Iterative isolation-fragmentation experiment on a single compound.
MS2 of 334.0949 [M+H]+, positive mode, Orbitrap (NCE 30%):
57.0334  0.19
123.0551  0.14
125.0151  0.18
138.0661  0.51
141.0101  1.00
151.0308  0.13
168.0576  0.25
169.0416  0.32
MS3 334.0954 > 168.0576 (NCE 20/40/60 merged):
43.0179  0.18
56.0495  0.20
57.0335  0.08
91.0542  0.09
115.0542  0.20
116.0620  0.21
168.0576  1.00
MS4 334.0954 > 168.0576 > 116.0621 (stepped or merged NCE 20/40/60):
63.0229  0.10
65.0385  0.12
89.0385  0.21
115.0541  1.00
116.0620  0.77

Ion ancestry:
C16H17ClN3O3+ -(C7H6N2O3)-> C9H11ClN+ -(ClH3N)-> C9H8+
{"formula": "C16H16ClN3O3", "smiles": "CCC(NC(=O)c1ccnc(C)n1)(C(=O)O)c1ccc(Cl)cc1"}
